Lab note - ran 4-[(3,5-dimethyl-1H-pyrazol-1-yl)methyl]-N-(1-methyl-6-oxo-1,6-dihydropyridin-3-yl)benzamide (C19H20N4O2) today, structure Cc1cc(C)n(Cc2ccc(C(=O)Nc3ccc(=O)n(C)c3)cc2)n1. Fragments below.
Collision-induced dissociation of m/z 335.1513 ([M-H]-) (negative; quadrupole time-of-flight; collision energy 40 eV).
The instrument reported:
m=95.0603 i=839 C5H7N2-,
m=121.0403 i=251 C6H5N2O-,
m=134.0118 i=110 C6H2N2O2-,
m=135.0197 i=774 C6H3N2O2-,
m=149.0357 i=1000 C7H5N2O2-,
m=149.0454 i=140,
m=170.0834 i=119 C11H10N2-,
m=335.1495 i=202 C19H19N4O2-
